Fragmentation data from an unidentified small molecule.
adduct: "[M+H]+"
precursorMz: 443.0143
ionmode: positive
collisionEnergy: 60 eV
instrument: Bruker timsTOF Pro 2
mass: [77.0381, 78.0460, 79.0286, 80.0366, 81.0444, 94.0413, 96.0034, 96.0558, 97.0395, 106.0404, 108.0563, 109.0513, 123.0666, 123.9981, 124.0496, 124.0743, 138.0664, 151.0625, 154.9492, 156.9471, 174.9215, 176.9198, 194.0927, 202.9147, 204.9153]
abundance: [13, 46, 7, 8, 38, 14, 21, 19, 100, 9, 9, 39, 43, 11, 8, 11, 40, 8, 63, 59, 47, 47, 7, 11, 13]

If [M+H]+ is correct, the neutral compound is 443.0143 - 1.0073 = 442.0070 Da.
Elemental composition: C14H15BrN6O4S, +2.6 ppm, RDBE 10.
Interpretation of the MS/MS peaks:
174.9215 C5H4BrS+, loss of C9H12N6O4
154.9492 C6H4Br+, loss of C8H12N6O4S
109.0513 C4H5N4+, loss of C10H11BrN2O4S
97.0395 C4H5N2O+, loss of C10H11BrN4O3S
96.0558 C4H6N3+, loss of C10H10BrN3O4S
81.0444 C4H5N2+, loss of C10H11BrN4O4S
78.0460 C6H6+, loss of C8H10BrN6O4S
Likely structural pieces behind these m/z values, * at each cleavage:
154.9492 *c1ccc(Br)cc1*
109.0513 *Cn1nnc(N*)c1C
97.0395 *Cc1noc(C)n1
96.0558 *Cn1nnc(*)c1C
The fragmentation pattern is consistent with COc1ccc(Br)cc1S(=O)(=O)Nc1nnn(Cc2noc(C)n2)c1C, formula C14H15BrN6O4S.
